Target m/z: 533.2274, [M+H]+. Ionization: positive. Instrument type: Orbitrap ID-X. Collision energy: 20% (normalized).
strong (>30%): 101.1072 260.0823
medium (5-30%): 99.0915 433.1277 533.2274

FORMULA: C29H27F3N6O
SMILES: Cc1ccc(C(=O)Nc2ccc(CN3CCN(C)CC3)c(C(F)(F)F)c2)cc1C#Cc1cnc2[nH]ncc2c1
